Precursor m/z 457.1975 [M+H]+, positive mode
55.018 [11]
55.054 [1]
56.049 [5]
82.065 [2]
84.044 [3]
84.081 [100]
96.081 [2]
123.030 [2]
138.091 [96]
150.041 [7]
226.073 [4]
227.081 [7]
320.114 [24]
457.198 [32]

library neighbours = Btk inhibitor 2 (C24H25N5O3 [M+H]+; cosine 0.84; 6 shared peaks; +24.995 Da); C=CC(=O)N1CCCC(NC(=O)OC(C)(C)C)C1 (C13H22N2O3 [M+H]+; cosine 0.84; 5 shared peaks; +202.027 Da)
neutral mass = 456.1910
candidate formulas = C22H36ClF3S2 (+0.7 ppm), C25H24N6O3 (-1.7 ppm), C16H32N4O9S (+2.7 ppm); 107 CHNOPSFCl formulas within 5 ppm
formula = C25H24N6O3
fragments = 320.114 C17H14N5O2+; 138.091 C8H12NO+; 84.081 C5H10N+
smiles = C=CC(=O)N1CCCC(n2c(=O)n(-c3ccc(Oc4ccccc4)cc3)c3c(N)ncnc32)C1
instrument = Orbitrap ID-X
collision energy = merged NCE 20/45/60
